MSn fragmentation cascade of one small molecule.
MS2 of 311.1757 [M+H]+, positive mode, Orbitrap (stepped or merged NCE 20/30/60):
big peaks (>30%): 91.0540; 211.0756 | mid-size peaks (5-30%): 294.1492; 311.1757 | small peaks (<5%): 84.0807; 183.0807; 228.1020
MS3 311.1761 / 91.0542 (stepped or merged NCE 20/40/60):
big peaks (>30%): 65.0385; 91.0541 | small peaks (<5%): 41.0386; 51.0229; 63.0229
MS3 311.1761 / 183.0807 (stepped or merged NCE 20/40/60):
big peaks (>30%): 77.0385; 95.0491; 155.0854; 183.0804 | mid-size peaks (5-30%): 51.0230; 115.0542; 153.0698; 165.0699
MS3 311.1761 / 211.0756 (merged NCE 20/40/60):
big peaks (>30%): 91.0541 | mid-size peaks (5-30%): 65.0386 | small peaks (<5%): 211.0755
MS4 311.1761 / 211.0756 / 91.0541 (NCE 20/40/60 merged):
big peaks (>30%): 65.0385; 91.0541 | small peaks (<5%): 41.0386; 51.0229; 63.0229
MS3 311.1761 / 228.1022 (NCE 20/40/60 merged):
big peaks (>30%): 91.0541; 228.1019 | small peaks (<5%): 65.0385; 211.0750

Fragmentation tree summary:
C19H23N2O2+, minus C12H16N2O2 gives C7H7+
C19H23N2O2+, minus C6H12N2O gives C13H11O+
C19H23N2O2+, minus C5H12N2 gives C14H11O2+, minus C7H4O2 gives C7H7+
C19H23N2O2+, minus C5H9N gives C14H14NO2+
- From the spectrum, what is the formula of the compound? C19H22N2O2
- Predicted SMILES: NC1(CNC(=O)c2ccc(OCc3ccccc3)cc2)CCC1
